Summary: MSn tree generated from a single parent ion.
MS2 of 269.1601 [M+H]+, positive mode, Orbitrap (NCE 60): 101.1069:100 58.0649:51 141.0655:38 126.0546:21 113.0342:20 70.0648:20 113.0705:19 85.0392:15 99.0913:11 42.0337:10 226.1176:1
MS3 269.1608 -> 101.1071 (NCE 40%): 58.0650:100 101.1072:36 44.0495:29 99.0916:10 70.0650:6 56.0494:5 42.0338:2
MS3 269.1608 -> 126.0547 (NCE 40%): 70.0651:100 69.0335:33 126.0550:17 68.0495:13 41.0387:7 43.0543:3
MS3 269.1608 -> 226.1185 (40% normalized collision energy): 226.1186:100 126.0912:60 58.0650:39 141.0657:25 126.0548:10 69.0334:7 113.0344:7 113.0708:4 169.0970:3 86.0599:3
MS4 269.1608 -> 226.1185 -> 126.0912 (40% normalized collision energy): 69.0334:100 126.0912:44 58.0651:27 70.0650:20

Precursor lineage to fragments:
C12H21N4O3+ -(C7H8N2O3)-> C5H13N2+
C12H21N4O3+ -(C6H13N3O)-> C6H8NO2+
C12H21N4O3+ -(C2H5N)-> C10H16N3O3+ -(C3H4N2O2)-> C7H12NO+
{"formula": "C12H20N4O3", "smiles": "CN1CCN(C(=O)CCCN2C(=O)CNC2=O)CC1"}
